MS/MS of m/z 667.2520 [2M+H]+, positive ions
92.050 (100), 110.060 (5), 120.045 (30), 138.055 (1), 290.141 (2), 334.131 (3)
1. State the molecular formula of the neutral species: C18H15N5O2
2. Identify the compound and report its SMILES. Cc1cccnc1-c1nc(-c2cccc(-n3c(C)c[nH]c3=O)c2)no1
3. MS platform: Bruker timsTOF Pro 2
4. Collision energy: 60 eV
5. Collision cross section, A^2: 253.3
